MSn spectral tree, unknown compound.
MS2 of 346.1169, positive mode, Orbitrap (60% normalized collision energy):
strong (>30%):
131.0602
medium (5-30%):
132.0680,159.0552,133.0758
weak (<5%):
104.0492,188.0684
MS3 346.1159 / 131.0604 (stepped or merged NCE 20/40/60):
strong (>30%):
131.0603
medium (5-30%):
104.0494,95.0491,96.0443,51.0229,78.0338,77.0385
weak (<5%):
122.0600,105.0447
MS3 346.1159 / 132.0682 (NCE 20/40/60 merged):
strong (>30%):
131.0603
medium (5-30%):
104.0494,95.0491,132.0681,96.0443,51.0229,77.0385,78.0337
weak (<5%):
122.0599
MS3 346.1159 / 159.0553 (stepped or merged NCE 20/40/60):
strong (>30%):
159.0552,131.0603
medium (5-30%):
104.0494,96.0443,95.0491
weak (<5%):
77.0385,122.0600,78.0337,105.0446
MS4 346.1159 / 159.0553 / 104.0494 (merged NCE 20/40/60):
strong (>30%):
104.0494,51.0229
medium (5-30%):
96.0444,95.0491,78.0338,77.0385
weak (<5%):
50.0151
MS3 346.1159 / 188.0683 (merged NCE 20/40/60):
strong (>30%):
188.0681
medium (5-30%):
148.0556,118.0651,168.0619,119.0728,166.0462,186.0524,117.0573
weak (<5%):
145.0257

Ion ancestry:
C18H15F3N3O+, minus C10H8F3NO gives C8H7N2+
C18H15F3N3O+, minus C10H7F3NO gives C8H8N2+
C18H15F3N3O+, minus C9H8F3N gives C9H7N2O+, minus C2HNO gives C7H6N+
C18H15F3N3O+, minus C9H6N2O gives C9H9F3N+
Adduct	[M+H]+
Formula	C18H14F3N3O
Smiles	O=C(Cc1c[nH]c2ncccc12)N1CCc2c1cccc2C(F)(F)F
